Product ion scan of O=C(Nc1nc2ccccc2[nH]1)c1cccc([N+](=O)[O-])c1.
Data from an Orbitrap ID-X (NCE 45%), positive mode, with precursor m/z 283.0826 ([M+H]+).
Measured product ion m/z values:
STRONG, >30%: 150.0188 [C7H4NO3+]
MEDIUM, 5-30%: 104.0256 [C7H4O+] 135.0554 237.0908 [C14H11N3O+] 283.0844 [C14H11N4O3+]
WEAK, <5%: 219.0802 [C14H9N3+] 136.0157 265.0736 [C14H9N4O2+]
